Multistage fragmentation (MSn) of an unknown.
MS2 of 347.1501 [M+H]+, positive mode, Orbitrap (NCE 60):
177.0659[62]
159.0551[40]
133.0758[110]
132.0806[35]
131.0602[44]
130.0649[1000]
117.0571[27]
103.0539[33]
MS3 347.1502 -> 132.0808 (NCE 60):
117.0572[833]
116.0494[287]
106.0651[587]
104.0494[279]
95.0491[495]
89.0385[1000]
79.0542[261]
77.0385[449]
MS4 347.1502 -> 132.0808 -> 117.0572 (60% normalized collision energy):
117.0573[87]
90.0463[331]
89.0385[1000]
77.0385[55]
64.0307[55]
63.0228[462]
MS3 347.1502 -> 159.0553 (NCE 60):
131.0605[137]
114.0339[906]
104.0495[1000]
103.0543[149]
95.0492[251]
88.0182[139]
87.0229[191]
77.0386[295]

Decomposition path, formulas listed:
C20H19N4O2+ -(C11H9N3O2)-> C9H10N+ -(CH3)-> C8H7N+
C20H19N4O2+ -(C11H12N2O)-> C9H7N2O+
formula	C20H18N4O2
smiles	CNC(=O)c1cc2cc(NC(=O)Cc3c[nH]c4ccccc34)ccc2[nH]1
